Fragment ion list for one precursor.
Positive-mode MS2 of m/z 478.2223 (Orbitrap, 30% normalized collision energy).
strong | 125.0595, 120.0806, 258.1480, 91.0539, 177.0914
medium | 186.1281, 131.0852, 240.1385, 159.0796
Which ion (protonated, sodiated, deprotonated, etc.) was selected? [M+H-H2O]+. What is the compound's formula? C28H33NO7. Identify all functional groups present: lactam, ketone, alcohol, benzene ring, epoxide. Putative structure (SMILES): CC1CC=CC2C3OC3(C)C(C)C3C(Cc4ccccc4)NC(=O)C23OC(=O)OC=CC(C)(O)C1=O. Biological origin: Mariannaea elegans, Aspergillus flavipes, Aspergillus clavatus, among others.
